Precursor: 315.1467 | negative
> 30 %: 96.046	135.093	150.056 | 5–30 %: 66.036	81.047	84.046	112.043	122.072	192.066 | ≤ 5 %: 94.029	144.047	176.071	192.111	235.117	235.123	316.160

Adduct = [M-H]-
Neutral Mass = 316.1535
Formula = C16H20N4O3
Smiles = CN1C(=O)CCC(C(=O)NCc2ccco2)C1c1ccnn1C
Instrument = Bruker timsTOF Pro 2
Collision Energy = 40 eV
Ccs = 175.6
